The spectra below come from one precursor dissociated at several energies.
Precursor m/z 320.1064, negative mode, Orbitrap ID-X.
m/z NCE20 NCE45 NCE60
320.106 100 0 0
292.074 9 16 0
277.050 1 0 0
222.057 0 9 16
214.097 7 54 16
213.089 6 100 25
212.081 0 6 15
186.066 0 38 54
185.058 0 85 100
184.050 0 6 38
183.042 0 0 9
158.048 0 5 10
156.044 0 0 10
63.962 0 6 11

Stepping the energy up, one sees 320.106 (C15H18N3O3S-) lose its lead to 185.058 (C10H7N3O-).
Question: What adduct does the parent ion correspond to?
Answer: [M-H]-
Question: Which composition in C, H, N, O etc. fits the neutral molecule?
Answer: C15H19N3O3S
Question: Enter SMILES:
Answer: CCCS(=O)(=O)Nc1cccc(-c2ccc(OCC)nn2)c1
